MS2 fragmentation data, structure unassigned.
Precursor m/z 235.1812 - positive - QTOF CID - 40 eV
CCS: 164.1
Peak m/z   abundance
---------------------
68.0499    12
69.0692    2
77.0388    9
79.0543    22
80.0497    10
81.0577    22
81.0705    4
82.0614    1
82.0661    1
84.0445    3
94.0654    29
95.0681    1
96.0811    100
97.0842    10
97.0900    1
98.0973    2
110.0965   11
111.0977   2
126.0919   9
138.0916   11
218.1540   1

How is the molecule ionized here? [M+H-2H2O]+. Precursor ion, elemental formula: C14H23N2O+. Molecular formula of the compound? C14H26N2O3. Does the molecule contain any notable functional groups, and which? carboxylic acid, amide, tertiary amine. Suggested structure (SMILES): O=C(O)CN(CCC)C(=O)C(C)N1CCCCCC1.
